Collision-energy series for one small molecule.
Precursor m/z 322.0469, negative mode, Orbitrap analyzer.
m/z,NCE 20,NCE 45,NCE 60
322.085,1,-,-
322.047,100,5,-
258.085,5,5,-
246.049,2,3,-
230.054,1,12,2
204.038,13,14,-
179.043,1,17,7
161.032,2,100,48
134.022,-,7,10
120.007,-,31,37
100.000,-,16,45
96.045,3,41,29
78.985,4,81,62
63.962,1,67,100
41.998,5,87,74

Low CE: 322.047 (C11H11F3N3O3S-) most intense. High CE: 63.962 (O2S-) most intense.
Q: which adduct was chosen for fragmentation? [M-H]-. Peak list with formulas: 230.054 C9H7F3N3O-, 96.045 C5H6NO-, 78.985 CH3O2S-, 63.962 O2S-, 41.998 CNO-. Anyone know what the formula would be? C11H12F3N3O3S. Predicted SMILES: Cc1nc(C(=O)NC2CCS(=O)(=O)C2)cc(C(F)(F)F)n1.
